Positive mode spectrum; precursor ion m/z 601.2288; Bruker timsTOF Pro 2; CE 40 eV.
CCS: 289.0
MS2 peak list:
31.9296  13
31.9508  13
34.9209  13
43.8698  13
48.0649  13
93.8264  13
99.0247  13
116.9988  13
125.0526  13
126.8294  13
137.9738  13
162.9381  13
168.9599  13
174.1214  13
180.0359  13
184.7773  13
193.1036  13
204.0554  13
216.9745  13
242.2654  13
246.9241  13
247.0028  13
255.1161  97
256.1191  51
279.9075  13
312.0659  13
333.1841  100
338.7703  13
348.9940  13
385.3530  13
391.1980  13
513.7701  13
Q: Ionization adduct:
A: [2M+H]+
Q: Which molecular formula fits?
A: C16H16N2O4
Q: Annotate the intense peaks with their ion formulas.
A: 99.0247 C8H3+
Q: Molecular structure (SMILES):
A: CC(C)(C(=O)O)c1ccc(NC(=O)c2cc[nH]c(=O)c2)cc1
